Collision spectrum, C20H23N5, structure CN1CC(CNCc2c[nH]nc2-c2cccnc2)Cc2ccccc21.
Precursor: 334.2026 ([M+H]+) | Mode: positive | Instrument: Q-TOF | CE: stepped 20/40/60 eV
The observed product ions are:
77.038 (7, C6H5+), 103.054 (10, C8H7+), 130.066 (31, C9H8N+), 132.081 (13, C9H10N+), 144.081 (12, C10H10N+), 145.088 (12, C10H11N+), 158.072 (58, C9H8N3+), 160.113 (74, C11H14N+), 177.139 (100, C11H17N2+), 334.202 (26, C20H24N5+)
Ion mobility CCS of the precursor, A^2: 176.5
